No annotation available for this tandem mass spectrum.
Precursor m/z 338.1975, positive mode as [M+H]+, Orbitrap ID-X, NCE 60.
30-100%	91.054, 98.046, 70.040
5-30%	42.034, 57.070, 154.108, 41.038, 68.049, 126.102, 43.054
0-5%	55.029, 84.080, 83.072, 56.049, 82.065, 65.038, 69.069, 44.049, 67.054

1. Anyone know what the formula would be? C19H23N5O
2. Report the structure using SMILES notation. CCCCn1nnc(NCc2ccc(OCc3ccccc3)cc2)n1
3. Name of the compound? N-[4-(benzyloxy)benzyl]-2-butyl-2H-tetrazol-5-amine
